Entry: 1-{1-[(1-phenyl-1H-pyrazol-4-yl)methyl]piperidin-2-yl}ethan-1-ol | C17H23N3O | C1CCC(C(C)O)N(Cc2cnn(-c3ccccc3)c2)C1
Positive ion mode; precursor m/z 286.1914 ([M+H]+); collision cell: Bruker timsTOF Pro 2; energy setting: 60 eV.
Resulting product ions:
#m/z	Abundance
77.039	1000
90.047	43
101.039	85
103.055	408
104.050	441
116.051	36
117.058	442
118.053	124
119.061	42
128.051	761
130.066	659
140.050	153
142.053	401
155.061	279
156.069	199
157.076	595
